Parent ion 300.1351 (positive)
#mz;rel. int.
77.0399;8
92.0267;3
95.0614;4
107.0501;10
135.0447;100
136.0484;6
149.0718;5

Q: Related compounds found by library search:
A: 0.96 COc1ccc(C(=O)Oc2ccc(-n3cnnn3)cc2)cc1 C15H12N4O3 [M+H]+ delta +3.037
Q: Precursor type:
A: [M+H]+
Q: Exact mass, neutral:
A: 299.1270
Q: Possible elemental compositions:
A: C16H17N3O3 (+2.8 ppm), C15H22ClNO3 (-3.3 ppm), C10H19F2N3O5 (-4.9 ppm), C9H14FN9O2 (+7.9 ppm), C9H22FN5OS2 (+9.5 ppm); 30 CHNOPSFCl formulas within 10 ppm
Q: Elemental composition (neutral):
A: C16H17N3O3
Q: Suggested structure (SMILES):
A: COc1ccc(C(=O)NCCC(=O)Nc2cccnc2)cc1
Q: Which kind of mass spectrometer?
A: Bruker timsTOF Pro 2
Q: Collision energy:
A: 40 eV
Q: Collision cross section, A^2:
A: 177.3
